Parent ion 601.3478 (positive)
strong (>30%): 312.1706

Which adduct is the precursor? [2M+Na]+
Mass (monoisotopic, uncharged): 289.1790
Predicted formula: C16H23N3O2
Which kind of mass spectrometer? Bruker timsTOF Pro 2
Which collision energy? stepped 20/40/60 eV
CCS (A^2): 238.4
